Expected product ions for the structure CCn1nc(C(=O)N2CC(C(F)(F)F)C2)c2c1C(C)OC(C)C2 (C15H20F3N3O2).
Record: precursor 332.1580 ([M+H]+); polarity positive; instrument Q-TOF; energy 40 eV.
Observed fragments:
135.0559 22
163.0871 67 C9H11N2O+
179.0821 3 C9H11N2O2+
207.1132 100 C11H15N2O2+
Collision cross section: 173.6
